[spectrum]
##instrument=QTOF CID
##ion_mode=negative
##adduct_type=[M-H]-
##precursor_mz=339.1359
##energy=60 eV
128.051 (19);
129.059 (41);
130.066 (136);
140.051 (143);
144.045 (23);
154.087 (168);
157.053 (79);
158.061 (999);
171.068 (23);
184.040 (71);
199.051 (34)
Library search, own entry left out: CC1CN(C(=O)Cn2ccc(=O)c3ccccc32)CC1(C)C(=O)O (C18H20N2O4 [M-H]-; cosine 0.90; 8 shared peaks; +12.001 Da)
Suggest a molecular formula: C19H20N2O4
Major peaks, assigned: 158.061 C10H8NO-; 157.053 C10H7NO-; 154.087 C8H12NO2-; 140.051 C10H6N-; 130.066 C9H8N-
Which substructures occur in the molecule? carboxylic acid, amide, benzene ring, pyridine, pyrrolidine
Propose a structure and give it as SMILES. C(=O)(O)C12CCCC1CN(C(=O)c1c(O)nc3ccccc3c1C)C2
What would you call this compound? (3aS,6aR)-2-(2-hydroxy-4-methylquinoline-3-carbonyl)-octahydrocyclopenta[c]pyrrole-3a-carboxylic acid
